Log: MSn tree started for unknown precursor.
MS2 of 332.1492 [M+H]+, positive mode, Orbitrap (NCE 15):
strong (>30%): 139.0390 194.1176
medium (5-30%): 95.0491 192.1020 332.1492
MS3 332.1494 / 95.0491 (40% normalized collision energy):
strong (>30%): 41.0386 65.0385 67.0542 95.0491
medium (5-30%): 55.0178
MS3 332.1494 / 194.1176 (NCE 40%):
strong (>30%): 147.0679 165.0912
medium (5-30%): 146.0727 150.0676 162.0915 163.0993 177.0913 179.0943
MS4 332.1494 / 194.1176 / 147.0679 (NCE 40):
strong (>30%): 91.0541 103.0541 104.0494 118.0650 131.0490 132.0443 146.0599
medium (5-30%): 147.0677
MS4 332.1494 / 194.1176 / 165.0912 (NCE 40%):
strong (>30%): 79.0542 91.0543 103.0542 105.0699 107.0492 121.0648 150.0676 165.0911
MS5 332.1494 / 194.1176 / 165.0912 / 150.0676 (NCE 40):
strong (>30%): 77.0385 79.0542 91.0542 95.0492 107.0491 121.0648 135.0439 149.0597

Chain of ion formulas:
C18H22NO5+, minus C12H15NO4 gives C6H7O+
C18H22NO5+, minus C7H6O3 gives C11H16NO2+, minus C2H7O gives C9H9NO+
C18H22NO5+, minus C7H6O3 gives C11H16NO2+, minus CH3N gives C10H13O2+, minus CH3 gives C9H10O2+
Which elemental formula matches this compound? C18H21NO5
Top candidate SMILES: COc1cc2c(cc1OC)CN(C(C)c1ccc(C(=O)O)o1)CC2
Library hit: 5-[1-(6,7-dimethoxy-1,2,3,4-tetrahydroisoquinolin-2-yl)ethyl]furan-2-carboxylic acid
